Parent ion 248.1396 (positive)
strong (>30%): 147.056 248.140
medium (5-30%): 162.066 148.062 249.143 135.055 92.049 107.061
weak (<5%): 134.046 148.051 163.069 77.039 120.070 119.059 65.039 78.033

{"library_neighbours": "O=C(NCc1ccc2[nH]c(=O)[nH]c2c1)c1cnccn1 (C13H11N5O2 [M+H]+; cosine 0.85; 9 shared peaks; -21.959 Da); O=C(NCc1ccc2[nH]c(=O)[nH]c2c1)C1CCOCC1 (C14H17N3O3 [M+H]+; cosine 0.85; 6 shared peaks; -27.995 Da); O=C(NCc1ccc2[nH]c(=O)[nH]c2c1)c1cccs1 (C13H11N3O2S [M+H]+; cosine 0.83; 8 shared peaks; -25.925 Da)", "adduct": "[M+H]+", "formula": "C13H17N3O2", "precursor_ion": "C13H18N3O2+", "fragments": "162.066 C8H8N3O+; 147.056 C8H7N2O+; 135.055 C7H7N2O+", "smiles": "CC(C)(C)C(=O)NCc1ccc2[nH]c(=O)[nH]c2c1", "name": "2,2-dimethyl-N-[(2-oxo-2,3-dihydro-1H-1,3-benzodiazol-5-yl)methyl]propanamide", "instrument": "Bruker timsTOF Pro 2", "collision_energy": "stepped 20/40/60 eV", "ccs": "169.9"}
